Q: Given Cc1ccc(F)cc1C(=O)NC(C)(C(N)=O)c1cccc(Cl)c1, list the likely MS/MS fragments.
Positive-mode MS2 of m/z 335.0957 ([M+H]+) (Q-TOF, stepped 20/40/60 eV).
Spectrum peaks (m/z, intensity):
strong (>30%): 109.0453 [C7H6F+] 137.0399 [C8H6FO+]
medium (5-30%): 83.0292 290.0734 [C16H14ClFNO+]
CCS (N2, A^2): 248.0
